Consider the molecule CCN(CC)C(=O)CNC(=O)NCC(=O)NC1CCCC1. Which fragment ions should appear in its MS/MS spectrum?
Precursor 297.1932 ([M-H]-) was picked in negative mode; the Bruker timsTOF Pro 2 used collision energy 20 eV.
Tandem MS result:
297.1934, 4; 224.1038, 17;
167.0824, 7; 141.1028, 100
